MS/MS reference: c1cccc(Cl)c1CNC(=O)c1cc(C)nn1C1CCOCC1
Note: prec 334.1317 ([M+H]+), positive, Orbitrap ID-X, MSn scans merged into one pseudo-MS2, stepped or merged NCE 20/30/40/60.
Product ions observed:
**strong, over 30%** 125.015 [C7H6Cl+], 250.074 [C12H13ClN3O+]
**medium, 5 to 30%** 63.023, 72.984, 89.038 [C7H5+], 90.046 [C7H6+], 99.000, 127.050, 233.048 [C12H10ClN2O+], 262.074 [C13H13ClN3O+], 334.132 [C17H21ClN3O2+]
**weak, up to 5%** 55.054 [C4H7+], 65.039 [C5H5+], 67.054 [C5H7+], 109.040 [C5H5N2O+], 198.079
